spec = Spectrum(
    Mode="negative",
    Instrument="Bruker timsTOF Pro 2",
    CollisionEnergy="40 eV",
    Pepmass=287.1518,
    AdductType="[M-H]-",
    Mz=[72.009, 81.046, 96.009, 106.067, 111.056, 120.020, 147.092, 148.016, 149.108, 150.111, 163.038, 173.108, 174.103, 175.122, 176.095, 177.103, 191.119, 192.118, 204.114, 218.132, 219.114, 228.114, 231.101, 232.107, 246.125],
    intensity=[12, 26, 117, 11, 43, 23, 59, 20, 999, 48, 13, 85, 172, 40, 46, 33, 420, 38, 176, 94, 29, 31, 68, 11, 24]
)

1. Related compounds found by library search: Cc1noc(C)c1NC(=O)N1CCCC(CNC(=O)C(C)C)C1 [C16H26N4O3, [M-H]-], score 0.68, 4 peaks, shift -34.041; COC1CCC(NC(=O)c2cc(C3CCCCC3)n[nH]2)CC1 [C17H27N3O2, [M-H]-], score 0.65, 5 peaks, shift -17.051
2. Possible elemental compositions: C8H20N10S (-0.8 ppm), C15H20N4O2 (+1.6 ppm), C10H23F3N4S (-1.7 ppm), C14H25ClN2O2 (-4.8 ppm), C8H17FN10O (+6.9 ppm); 14 CHNOPSFCl formulas within 10 ppm
3. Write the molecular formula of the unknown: C15H20N4O2
4. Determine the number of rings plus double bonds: 8
5. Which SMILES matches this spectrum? Cc1cc(CNC(=O)c2cc(C3CCCCC3)n[nH]2)on1
